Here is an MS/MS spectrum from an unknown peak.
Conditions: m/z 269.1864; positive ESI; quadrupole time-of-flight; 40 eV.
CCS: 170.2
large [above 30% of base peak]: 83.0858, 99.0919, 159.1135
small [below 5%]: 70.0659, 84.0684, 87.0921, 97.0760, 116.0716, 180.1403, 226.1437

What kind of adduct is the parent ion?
[M+H]+
What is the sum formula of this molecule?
C14H24N2O3
Annotated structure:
O=C(O)CCN1CCN(C(=O)C2CCCCC2)CC1
Name:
3-(4-cyclohexanecarbonylpiperazin-1-yl)propanoic acid
